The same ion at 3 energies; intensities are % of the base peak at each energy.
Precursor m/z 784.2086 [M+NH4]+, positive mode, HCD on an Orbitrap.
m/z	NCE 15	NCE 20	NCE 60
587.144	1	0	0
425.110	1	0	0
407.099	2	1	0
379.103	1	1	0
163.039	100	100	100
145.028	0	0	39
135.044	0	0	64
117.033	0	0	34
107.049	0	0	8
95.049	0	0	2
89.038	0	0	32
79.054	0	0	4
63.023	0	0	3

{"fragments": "163.039 C9H7O3+; 145.028 C9H5O2+; 135.044 C8H7O2+; 117.033 C8H5O+; 89.038 C7H5+", "formula": "C37H34O18", "smiles": "CC(C)C(=O)OC(C(=O)O)C(OC(=O)C=Cc1ccc(O)c(O)c1)C(OC(=O)C=Cc1ccc(O)c(O)c1)C(OC(=O)C=Cc1ccc(O)c(O)c1)C(=O)O", "name": "2,3,4-tris[[(E)-3-(3,4-dihydroxyphenyl)prop-2-enoyl]oxy]-5-(2-methylpropanoyloxy)hexanedioic acid"}
